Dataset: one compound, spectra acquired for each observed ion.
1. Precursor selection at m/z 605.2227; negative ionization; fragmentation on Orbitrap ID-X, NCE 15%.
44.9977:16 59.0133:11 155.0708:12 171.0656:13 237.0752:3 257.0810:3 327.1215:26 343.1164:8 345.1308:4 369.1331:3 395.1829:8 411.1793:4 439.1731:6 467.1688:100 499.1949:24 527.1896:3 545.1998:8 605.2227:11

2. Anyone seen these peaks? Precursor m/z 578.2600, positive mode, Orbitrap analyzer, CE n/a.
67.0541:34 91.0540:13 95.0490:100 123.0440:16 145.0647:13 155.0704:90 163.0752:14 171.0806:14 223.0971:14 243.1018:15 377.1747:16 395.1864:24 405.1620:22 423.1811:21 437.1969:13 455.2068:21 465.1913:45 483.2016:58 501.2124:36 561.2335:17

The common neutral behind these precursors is 560.2245 from 605.2227 as [M+HCOO]-; 560.2262 from 578.2600 as [M+NH4]+.
formula	C29H36O11
fragments	from the [M+HCOO]- precursor, 499.1949 C27H31O9-, 467.1688 C26H27O8-, 327.1215 C19H19O5-, 171.0656 C8H11O4-, 44.9977 CHO2-
smiles	O(C(C)=O)C1C(C)(C)C(C(O)C(=O)OC)C2(C)C(=O)C1(O)C1OC13C1CC(=O)OC(c4ccoc4)C1(C)CCC23
